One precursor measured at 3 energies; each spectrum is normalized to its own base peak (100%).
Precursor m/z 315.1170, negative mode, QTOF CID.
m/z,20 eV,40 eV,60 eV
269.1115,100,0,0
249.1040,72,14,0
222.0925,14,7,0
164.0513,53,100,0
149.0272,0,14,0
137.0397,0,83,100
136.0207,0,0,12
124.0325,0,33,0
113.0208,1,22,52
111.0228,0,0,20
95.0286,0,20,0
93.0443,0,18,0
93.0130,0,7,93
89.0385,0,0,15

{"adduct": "[M+HCOO]-", "fragments": "269.1115 C13H15F2N2O2-; 249.1040 C13H14FN2O2-; 222.0925 C12H13FNO2-; 164.0513 C9H7FNO-; 113.0208 C6H3F2-; 95.0286 C6H4F-; 93.0443 C5H5N2-; 93.0130 C6H2F-", "formula": "C13H16F2N2O2", "smiles": "CC(NC(=O)C1CC(O)CN1)c1ccc(F)cc1F"}
